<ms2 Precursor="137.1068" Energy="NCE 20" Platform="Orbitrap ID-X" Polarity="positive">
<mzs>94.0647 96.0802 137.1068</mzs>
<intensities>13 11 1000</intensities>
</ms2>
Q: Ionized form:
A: [M+H]+
Q: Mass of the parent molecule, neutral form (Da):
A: 136.1000
Q: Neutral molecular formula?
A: C8H12N2
Q: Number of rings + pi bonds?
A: 4
